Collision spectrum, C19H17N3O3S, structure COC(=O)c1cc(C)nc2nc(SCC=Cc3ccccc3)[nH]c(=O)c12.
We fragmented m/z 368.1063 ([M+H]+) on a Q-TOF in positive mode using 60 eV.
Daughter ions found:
[91.0546,43] C7H7+
[115.0545,100] C9H7+
[117.0704,79] C9H9+
CCS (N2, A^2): 189.8
